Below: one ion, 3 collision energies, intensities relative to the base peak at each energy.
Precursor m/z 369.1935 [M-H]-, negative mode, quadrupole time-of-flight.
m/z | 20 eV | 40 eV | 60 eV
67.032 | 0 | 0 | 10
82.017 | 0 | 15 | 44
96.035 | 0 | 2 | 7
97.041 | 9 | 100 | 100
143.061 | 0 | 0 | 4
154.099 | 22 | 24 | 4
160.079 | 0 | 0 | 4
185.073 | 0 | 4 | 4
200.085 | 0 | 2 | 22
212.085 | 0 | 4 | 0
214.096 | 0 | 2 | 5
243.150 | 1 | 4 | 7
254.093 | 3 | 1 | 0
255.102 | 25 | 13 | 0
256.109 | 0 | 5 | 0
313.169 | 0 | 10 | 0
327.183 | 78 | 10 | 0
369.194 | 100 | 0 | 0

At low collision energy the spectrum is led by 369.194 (C20H25N4O3-); at high energy, 97.041 (C4H5N2O-) takes over.
Formula: C20H26N4O3
Smiles: CCCCC(Nc1ccc2c(c1)CCCC(=O)N2)C(=O)Nc1cc(C)on1
